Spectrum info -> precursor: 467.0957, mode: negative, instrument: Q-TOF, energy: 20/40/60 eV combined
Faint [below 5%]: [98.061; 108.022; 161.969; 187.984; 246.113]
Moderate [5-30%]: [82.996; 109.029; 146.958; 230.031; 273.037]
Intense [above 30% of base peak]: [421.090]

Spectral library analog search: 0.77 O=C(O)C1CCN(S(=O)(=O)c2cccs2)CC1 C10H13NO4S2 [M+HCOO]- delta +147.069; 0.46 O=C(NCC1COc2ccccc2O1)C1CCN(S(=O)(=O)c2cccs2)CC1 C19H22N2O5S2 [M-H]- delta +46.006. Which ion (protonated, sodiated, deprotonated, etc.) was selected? [M+HCOO]-. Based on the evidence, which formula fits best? C19H22N2O5S2. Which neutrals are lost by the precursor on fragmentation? CH2O2 (formic acid from the adduct) to 421.090. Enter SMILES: O=C(NCC1COc2ccccc2O1)C1CCCN(S(=O)(=O)c2cccs2)C1.
